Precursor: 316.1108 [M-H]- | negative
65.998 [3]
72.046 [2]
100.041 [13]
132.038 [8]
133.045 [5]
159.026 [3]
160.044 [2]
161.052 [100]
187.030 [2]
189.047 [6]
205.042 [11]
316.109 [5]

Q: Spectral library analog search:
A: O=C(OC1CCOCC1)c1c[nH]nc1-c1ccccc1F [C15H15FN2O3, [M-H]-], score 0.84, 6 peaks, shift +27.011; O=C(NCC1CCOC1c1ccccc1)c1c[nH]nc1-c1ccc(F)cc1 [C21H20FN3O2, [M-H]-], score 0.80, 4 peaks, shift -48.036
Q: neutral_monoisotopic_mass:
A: 317.1176
Q: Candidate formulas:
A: C9H16FN9OS (-0.6 ppm), C16H16FN3O3 (+1.6 ppm), C8H20FN5O5S (+3.7 ppm), C24H15N (-7.5 ppm), C9H19N9S2 (-7.6 ppm); 50 CHNOPSFCl formulas within 10 ppm
Q: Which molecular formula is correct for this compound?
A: C16H16FN3O3
Q: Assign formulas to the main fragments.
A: 205.042 C10H6FN2O2-, 189.047 C10H6FN2O-, 161.052 C9H6FN2-, 100.041 C4H6NO2-
Q: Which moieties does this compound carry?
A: ester; amide; benzene ring; pyrrolidine; pyrazole; aryl fluoride
Q: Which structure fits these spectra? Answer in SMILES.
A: CC(=O)N1CCC(OC(=O)c2c[nH]nc2-c2ccc(F)cc2)C1
Q: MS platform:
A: Bruker timsTOF Pro 2
Q: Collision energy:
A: 40 eV
Q: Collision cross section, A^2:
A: 177.6
